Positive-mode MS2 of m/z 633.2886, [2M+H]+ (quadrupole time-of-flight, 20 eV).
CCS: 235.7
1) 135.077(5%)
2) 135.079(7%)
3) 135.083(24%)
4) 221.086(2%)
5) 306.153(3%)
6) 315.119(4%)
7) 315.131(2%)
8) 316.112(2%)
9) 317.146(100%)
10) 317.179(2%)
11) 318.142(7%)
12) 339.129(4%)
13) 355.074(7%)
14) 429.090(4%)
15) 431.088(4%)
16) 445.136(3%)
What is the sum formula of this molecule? C15H19F3N2O2. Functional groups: lactam; methoxy; secondary amine; benzene ring; trifluoromethyl. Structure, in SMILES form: COc1cc(CNC2CCN(CC(F)(F)F)C2=O)ccc1C. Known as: 3-{[(3-methoxy-4-methylphenyl)methyl]amino}-1-(2,2,2-trifluoroethyl)pyrrolidin-2-one.
